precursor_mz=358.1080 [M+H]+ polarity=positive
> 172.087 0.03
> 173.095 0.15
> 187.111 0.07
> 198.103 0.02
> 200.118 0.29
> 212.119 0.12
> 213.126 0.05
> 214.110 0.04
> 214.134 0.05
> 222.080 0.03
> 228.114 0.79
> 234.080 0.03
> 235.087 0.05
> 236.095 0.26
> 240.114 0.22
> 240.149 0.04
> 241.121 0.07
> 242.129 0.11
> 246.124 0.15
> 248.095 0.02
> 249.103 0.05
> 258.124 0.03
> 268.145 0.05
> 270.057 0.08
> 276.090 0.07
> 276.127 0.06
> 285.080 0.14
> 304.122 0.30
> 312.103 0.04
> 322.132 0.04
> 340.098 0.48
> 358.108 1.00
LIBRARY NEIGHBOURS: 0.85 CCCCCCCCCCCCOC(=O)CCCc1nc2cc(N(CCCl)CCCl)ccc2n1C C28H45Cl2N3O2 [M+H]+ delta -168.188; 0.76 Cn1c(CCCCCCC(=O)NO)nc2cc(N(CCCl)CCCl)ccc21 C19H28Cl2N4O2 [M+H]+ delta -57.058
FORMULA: C16H21Cl2N3O2
FRAGMENTS: 340.098 C16H20Cl2N3O+, 304.122 C16H19ClN3O+, 228.114 C13H14N3O+
CLASS: Organoheterocyclic compounds / Benzimidazoles
SMILES: c12cc(N(CCCl)CCCl)ccc1n(C)c(CCCC(=O)O)n2
NAME: Bendamustine
INSTRUMENT: Orbitrap ID-X
COLLISION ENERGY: NCE 20/45/60 merged
